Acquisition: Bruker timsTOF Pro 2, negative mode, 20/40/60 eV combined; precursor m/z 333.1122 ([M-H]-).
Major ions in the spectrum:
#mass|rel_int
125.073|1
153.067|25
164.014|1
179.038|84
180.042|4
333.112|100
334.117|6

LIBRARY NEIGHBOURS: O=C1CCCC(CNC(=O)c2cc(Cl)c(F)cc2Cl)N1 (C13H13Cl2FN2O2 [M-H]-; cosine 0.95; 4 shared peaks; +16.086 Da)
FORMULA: C16H19ClN4O2
SMILES: CCc1nc2ccc(Cl)cn2c1C(=O)NCC1CCCC(=O)N1
